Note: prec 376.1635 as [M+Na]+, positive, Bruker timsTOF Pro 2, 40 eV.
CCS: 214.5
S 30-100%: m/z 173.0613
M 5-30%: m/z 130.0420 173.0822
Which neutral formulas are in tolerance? C12H25ClFN7O2 (+0.1 ppm), C11H25FN7O3P (+0.6 ppm), C20H23N3O3 (+1.0 ppm), C18H20FN7 (-6.1 ppm), C17H27N3O3S (-8.6 ppm); 47 CHNOPSFCl formulas within 10 ppm. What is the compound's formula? C20H23N3O3. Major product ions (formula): 173.0822 C9H12NNaO+, 173.0613 C11H9O2+. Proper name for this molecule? 2-(5-ethyl-1,2,4-oxadiazol-3-yl)-1-(5-ethyl-1-benzofuran-3-carbonyl)piperidine. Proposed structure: CCc1ccc2occ(C(=O)N3CCCCC3c3noc(CC)n3)c2c1.
